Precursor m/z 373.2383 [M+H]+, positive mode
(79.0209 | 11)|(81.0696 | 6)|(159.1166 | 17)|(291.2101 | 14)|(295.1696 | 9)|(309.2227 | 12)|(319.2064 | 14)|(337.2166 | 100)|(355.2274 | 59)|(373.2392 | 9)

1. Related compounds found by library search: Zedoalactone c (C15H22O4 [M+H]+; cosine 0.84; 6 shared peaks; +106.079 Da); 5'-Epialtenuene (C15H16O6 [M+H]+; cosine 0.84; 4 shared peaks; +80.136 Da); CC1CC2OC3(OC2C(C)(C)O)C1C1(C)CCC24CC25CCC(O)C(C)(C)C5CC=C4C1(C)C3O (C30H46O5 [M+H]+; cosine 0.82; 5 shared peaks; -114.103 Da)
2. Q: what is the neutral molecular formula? C23H32O4
3. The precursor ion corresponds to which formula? C23H33O4+
4. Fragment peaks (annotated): 355.2274 C23H31O3+; 337.2166 C23H29O2+; 319.2064 C23H27O+; 309.2227 C22H29O+; 295.1696 C20H23O2+; 291.2101 C22H27+; 159.1166 C12H15+; 81.0696 C6H9+
5. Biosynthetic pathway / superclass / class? Terpenoids; Steroids
6. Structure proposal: CC12CCC(O)CC1=CCC1C2CCC2(C)C(C3=CC(=O)OC3)CCC12O
7. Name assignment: Xysmalogenin
8. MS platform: Orbitrap ID-X
9. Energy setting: 20% (normalized)
